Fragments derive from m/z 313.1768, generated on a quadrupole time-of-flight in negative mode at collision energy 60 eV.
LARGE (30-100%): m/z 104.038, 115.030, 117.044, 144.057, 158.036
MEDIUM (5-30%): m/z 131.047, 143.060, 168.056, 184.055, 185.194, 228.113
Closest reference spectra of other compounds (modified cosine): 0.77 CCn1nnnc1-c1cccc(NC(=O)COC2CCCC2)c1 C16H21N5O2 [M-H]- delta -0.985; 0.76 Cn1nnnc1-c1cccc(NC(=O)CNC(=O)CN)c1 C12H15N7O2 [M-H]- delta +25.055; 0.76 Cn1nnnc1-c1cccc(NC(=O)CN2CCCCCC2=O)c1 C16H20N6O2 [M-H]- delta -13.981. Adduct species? [M-H]-. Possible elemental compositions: C21H24F2 (-1.7 ppm), C16H22N6O (-4.6 ppm), C8H24ClFN10 (-5.5 ppm), C13H23FN6O2 (-8.2 ppm), C9H24F2N8S (+8.9 ppm); 24 CHNOPSFCl formulas within 10 ppm. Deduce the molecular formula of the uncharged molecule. C16H22N6O. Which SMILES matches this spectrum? CC(C)n1nnnc1-c1cccc(NC(=O)C2CCCNC2)c1.
